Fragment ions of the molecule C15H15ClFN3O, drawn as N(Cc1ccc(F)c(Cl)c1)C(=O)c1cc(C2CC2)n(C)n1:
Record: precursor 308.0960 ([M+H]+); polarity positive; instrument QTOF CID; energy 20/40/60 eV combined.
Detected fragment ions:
[(308.0969, 7) = C15H16ClFN3O+; (265.0911, 4); (149.0715, 100) = C8H9N2O+; (143.0062, 53) = C7H5ClF+; (108.0372, 3) = C7H5F+; (107.0297, 5) = C7H4F+; (80.0502, 2)]
